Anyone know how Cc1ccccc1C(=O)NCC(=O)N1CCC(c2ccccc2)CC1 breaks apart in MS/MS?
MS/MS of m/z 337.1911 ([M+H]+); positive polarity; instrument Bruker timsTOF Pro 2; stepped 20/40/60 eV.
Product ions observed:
strong (>30%): 162.128 [C11H16N+] 119.050 [C8H7O+] 91.055 [C7H7+]
medium (5-30%): 176.071 [C10H10NO2+]
weak (<5%): 84.082 [C5H10N+]
Ion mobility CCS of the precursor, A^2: 190.5
